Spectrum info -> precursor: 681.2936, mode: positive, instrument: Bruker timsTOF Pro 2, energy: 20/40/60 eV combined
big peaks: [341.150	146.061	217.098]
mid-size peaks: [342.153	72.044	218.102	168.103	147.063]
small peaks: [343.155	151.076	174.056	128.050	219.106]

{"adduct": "[2M+H]+", "neutral_mass": "340.1423", "formula": "C19H20N2O4", "fragments": "341.150 C19H21N2O4+, 217.098 C12H13N2O2+, 168.103 C9H14NO2+, 146.061 C9H8NO+, 72.044 C3H6NO+", "smiles": "COc1ccc(OCCNC(=O)C2CC(=O)Nc3ccccc32)cc1"}
